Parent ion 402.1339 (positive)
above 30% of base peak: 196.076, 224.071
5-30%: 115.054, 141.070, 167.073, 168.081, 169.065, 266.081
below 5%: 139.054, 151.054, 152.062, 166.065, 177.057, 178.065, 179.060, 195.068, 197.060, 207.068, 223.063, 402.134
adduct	[M+H]+
formula	C24H19NO5
precursor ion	C24H20NO5+
groups	ester, lactam, benzene ring
smiles	CC(=O)Oc1ccc(C2(c3ccc(OC(C)=O)cc3)C(=O)Nc3ccccc32)cc1
name	Oxyphenisatin acetate
instrument	Orbitrap ID-X, MSn scans merged into one pseudo-MS2
collision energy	NCE 15/20/40/60 merged
